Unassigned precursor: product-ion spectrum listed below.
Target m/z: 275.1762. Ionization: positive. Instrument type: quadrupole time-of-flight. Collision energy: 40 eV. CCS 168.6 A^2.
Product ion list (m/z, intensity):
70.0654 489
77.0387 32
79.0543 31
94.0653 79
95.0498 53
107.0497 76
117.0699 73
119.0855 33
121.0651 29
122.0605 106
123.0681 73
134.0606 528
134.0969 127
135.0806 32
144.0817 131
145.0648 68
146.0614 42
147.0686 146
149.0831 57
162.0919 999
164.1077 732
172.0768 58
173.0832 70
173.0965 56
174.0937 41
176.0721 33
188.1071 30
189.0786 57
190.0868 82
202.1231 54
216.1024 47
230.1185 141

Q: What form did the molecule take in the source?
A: [M+H]+
Q: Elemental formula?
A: C16H22N2O2
Q: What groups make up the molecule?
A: amide; primary amine; benzene ring
Q: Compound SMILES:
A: Cc1ccc2c(c1)OC(C)CN2C(=O)CC1(N)CCC1
